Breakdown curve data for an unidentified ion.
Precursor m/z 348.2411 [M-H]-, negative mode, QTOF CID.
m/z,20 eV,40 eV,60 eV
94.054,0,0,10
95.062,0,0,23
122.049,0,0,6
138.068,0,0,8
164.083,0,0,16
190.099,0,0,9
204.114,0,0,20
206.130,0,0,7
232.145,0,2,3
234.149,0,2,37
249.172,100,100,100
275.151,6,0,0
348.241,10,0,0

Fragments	249.172 C13H21N4O-, 204.114 C11H14N3O-, 164.083 C8H10N3O-, 95.062 C5H7N2-
Formula	C18H31N5O2
Smiles	CCc1nc(C(=O)N2CCCC(C(C)NC(=O)NC(C)(C)C)C2)c[nH]1
Name	3-tert-butyl-1-{1-[1-(2-ethyl-1H-imidazole-4-carbonyl)piperidin-3-yl]ethyl}urea
